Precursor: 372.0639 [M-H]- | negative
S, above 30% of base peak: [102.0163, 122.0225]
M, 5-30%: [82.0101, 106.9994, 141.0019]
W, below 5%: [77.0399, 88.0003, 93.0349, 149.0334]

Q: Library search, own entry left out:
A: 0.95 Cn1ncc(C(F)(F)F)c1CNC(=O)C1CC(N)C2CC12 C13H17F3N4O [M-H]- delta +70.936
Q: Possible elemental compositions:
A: C15H14F3N3O3S (+1.0 ppm), C11H18Cl2FN5O4 (-2.2 ppm), C13H25ClNO3PS2 (+2.6 ppm), C13H18ClF2NO7 (-7.5 ppm); 149 CHNOPSFCl formulas within 10 ppm
Q: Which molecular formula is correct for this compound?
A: C15H14F3N3O3S
Q: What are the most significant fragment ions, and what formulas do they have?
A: 149.0334 C5H4F3N2-, 141.0019 C6H5O2S-, 77.0399 C6H5-
Q: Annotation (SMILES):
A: Cn1ncc(C(F)(F)F)c1C(=O)NC1CCS(=O)(=O)c2ccccc21
Q: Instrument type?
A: Bruker timsTOF Pro 2
Q: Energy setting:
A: 60 eV
Q: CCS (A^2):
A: 175.1
